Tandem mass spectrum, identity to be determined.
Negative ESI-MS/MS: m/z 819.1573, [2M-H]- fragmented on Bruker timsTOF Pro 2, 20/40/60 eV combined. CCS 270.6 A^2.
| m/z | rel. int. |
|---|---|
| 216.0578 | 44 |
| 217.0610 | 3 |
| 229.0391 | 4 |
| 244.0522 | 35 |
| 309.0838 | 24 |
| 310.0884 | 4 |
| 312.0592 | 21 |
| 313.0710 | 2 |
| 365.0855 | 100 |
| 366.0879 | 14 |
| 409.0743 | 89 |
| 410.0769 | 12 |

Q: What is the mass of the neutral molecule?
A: 410.0827
Q: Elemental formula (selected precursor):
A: C40H23F4N8O8-
Q: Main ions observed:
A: 365.0855 C19H11F2N4O2-; 312.0592 C16H8F2N3O2-; 244.0522 C15H6N3O-; 216.0578 C11H7FN3O-
Q: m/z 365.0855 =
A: C19H11F2N4O2-
Q: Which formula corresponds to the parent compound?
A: C20H12F2N4O4
Q: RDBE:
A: 16
Q: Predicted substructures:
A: carboxylic acid; lactam; benzene ring; aryl fluoride
Q: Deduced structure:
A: C(=O)(O)C12CCC(=O)N1c1ccc(F)cc1-c1nc(=O)c(-c3ccc(F)cc3)nn12
